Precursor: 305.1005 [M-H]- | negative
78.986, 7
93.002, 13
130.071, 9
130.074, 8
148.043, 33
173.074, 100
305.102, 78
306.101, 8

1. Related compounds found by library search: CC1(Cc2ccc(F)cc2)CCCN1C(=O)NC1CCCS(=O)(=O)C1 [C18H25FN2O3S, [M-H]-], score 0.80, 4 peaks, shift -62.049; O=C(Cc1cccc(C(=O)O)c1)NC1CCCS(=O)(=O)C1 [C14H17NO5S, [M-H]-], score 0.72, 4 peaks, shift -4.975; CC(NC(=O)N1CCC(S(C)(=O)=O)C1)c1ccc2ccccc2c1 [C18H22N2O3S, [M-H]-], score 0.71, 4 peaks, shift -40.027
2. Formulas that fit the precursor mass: C12H22N2O3S2 (+1.9 ppm), C9H18ClF3N4O2 (+2.4 ppm), C13H23O4PS (+7.5 ppm), C7H20F2N6OS2 (-9.9 ppm); 48 CHNOPSFCl formulas within 10 ppm
3. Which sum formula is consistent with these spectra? C12H22N2O3S2
4. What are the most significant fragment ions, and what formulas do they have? 148.043 C5H10NO2S-; 130.071 C6H12NS-; 93.002 C2H5O2S-; 78.986 CH3O2S-
5. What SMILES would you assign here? CC1(CNC(=O)NC2CCCS(=O)(=O)C2)CCCS1
6. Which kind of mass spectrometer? Bruker timsTOF Pro 2
7. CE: 20 eV
8. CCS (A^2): 174.6
